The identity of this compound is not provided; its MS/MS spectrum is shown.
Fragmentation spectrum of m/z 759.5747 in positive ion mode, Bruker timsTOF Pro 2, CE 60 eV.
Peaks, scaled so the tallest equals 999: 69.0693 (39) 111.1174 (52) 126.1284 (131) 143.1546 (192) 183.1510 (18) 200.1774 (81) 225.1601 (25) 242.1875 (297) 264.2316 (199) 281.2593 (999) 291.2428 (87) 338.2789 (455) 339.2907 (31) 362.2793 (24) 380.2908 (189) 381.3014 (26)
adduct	[2M+H]+
formula	C21H37N3O3
groups	amide
smiles	CC(=O)NCC(=O)NCC1CCC(CNC(=O)C2CC(C(C)(C)C)C2)CC1
